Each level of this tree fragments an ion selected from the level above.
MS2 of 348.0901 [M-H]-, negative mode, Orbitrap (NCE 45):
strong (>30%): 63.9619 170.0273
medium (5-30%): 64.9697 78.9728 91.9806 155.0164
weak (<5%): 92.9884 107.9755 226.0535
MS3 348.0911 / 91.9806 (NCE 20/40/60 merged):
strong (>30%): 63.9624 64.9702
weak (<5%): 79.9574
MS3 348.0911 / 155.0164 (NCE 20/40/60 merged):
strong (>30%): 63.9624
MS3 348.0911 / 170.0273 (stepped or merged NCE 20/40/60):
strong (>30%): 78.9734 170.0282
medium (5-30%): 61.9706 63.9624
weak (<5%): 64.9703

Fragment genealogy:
C17H18NO5S-, minus C16H16O3 gives CH2NO2S-
C17H18NO5S-, minus C10H11NO3 gives C7H7O2S-
C17H18NO5S-, minus C10H10O3 gives C7H8NO2S-
Formula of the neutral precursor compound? C17H19NO5S. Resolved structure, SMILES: c1cc(C(C)(O)CNS(=O)(=O)Cc2ccccc2)cc2c1OCO2.
